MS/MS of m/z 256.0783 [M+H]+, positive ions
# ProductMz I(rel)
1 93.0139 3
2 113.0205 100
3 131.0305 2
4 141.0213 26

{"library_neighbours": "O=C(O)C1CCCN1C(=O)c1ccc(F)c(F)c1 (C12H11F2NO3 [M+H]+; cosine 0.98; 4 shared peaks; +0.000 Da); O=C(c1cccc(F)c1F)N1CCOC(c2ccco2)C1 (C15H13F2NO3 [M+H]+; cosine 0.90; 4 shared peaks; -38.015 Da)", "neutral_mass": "255.0707", "candidate_formulas": "C12H11F2NO3 (+1.3 ppm), C15H13NOS (-3.0 ppm), C7H15ClFN5S (-4.1 ppm), C15H10FNO2 (+5.8 ppm); 18 CHNOPSFCl formulas within 10 ppm", "formula": "C12H11F2NO3", "rdbe": "7", "groups": "carboxylic acid, amide, benzene ring, aryl fluoride", "smiles": "C1(N(CC(=O)O)C(=O)c2cc(F)ccc2F)CC1", "instrument": "Bruker timsTOF Pro 2", "collision_energy": "60 eV"}
